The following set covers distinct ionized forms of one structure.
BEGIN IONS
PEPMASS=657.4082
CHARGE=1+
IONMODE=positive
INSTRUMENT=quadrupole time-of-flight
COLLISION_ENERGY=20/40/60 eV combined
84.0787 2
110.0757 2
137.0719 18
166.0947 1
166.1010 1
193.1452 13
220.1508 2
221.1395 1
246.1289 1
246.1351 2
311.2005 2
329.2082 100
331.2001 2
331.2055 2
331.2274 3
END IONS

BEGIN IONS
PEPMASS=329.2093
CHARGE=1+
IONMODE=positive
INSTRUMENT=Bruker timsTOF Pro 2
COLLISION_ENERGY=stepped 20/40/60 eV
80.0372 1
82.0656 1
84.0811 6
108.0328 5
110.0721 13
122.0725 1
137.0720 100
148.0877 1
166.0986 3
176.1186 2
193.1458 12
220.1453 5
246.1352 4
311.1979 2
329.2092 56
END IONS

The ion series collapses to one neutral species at 328.2005 from 657.4082 as [2M+H]+, 328.2020 from 329.2093 as [M+H]+.
formula	C17H24N6O
fragments	from the [M+H]+ precursor, 220.1453 C12H18N3O+; 193.1458 C10H17N4+; 137.0720 C7H9N2O+; 110.0721 C5H8N3+; 84.0811 C5H10N+
smiles	CCCc1cc(C(=O)N2CCC(Nc3ccc(C)nn3)CC2)[nH]n1
